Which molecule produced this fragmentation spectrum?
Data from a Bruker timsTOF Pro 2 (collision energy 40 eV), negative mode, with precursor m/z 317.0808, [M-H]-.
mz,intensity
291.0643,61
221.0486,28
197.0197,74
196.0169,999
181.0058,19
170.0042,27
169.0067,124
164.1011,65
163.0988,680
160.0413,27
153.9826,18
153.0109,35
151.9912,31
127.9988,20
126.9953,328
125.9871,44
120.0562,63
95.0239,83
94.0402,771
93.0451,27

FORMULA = C15H15ClN4O2
NAME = 5-chloro-2-[4-(pyrazin-2-yl)piperazine-1-carbonyl]phenol
SMILES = O=C(c1ccc(Cl)cc1O)N1CCN(c2cnccn2)CC1
